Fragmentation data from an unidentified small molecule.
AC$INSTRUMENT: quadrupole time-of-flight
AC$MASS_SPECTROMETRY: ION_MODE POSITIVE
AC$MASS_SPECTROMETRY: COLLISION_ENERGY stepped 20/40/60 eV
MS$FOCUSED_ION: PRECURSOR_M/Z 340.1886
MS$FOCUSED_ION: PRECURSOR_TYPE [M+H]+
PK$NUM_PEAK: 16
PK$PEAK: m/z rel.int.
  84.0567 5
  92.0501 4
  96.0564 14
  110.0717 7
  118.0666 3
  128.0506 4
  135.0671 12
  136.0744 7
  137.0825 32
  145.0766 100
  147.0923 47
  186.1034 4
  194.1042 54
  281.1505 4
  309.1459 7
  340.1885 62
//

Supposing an [M+H]+ ion, M works out to 340.1886 - 1.0073 = 339.1813 Da.
A 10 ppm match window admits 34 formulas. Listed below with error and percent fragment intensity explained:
C17H21N7O +1.7 ppm, 100%
C14H22FN7O2 -1.7 ppm, 100%
C15H26N5O2P -3.2 ppm, 100%
C16H25N3O5 +5.6 ppm, 98%
Tie-break: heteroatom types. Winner C17H21N7O (+1.7 ppm, RDBE 11); runner-up C14H22FN7O2 needs more element kinds.
Peak-by-peak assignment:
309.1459 C16H17N6O+, loss of methylamine (CH5N)
194.1042 C8H12N5O+, loss of C9H10N2
147.0923 C9H11N2+, loss of C8H11N5O
145.0766 C9H9N2+, loss of C8H13N5O
137.0825 C6H9N4+, loss of C11H13N3O
135.0671 C6H7N4+, loss of C11H15N3O
96.0564 C4H6N3+, loss of C13H16N4O
Our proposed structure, c1ccc2c(c1)nc(CN1Cc3nnc(C)n3CC1C(=O)NC)n2C, matches the formula C17H21N7O.
